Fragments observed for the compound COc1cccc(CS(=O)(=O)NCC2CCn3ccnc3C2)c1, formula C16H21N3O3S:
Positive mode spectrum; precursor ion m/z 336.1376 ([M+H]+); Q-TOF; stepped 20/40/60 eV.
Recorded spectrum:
- Small: 77.0387 [C6H5+]
- Medium: 83.0607 [C4H7N2+], 91.0546 [C7H7+], 198.0698 [C8H12N3OS+], 272.1762
- Large: 121.0652 [C8H9O+], 121.0765 [C7H9N2+], 336.1381 [C16H22N3O3S+]
CCS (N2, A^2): 171.9
